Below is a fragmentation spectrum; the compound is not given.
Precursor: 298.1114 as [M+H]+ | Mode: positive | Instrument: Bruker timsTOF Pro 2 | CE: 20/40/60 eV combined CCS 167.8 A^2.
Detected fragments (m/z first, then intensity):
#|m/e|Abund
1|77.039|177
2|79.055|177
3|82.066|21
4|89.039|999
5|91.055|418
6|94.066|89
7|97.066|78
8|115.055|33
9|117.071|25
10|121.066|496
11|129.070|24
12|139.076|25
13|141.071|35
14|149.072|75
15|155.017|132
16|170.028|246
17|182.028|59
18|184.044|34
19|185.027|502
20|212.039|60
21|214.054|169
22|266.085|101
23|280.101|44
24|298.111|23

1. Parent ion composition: C14H20NO4S+
2. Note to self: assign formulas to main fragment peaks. 185.027 C8H9O3S+, 121.066 C8H9O+, 89.039 C7H5+
3. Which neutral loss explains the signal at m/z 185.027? C6H11NO
4. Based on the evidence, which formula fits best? C14H19NO4S
5. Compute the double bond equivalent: 6
6. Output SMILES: COCc1cccc(S(=O)(=O)N2CC3C(CO)C3C2)c1
